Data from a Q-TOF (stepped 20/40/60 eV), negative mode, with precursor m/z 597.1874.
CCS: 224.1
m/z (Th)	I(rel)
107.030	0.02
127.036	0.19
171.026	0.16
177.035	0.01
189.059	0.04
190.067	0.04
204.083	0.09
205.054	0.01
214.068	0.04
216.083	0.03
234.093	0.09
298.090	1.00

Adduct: [2M-H]-
Deduce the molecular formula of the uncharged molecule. C14H15F2NO4
Propose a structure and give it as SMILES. Cc1cc(F)c(C(=O)N2CCOC(CC(=O)O)C2)cc1F
Proper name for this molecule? 2-[4-(2,5-difluoro-4-methylbenzoyl)morpholin-2-yl]acetic acid
